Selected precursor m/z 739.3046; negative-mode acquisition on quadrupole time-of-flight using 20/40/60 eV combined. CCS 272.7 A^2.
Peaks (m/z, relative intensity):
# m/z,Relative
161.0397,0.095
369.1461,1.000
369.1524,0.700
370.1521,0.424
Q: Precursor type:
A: [2M-H]-
Q: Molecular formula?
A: C17H26N2O5S
Q: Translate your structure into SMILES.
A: CCOc1ccc(OCC)c(C(=O)N2CCC(NS(C)(=O)=O)CC2)c1
